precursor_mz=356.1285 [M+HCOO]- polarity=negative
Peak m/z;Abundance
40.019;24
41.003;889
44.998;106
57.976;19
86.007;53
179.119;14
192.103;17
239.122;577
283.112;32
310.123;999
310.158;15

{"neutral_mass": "311.1304", "candidate_formulas": "C14H21N3O3S (-0.2 ppm), C14H18F5NO (-1.8 ppm), C8H22N7O2PS (+3.1 ppm), C14H19ClFN5 (-3.2 ppm); 16 CHNOPSFCl formulas within 5 ppm", "formula": "C14H21N3O3S", "smiles": "O=C(NCC1(N2CCOCC2)CCSCC1)c1ccno1", "instrument": "Orbitrap ID-X, MSn scans merged into one pseudo-MS2", "collision_energy": "stepped or merged NCE 15/20/40/60"}
